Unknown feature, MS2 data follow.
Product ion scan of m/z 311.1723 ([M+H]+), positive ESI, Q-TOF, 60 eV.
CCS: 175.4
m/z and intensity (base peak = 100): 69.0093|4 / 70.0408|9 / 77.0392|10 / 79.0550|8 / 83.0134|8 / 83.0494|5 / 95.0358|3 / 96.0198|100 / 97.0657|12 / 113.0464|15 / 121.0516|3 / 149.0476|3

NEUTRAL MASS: 310.1641
PRECURSOR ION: C14H23N4O4+
FORMULA: C14H22N4O4
RDBE: 6
GROUPS: carboxylic acid, amide
SMILES: CC(C)(C)n1cnc(C(=O)NC2(CC(=O)O)CCCOC2)n1
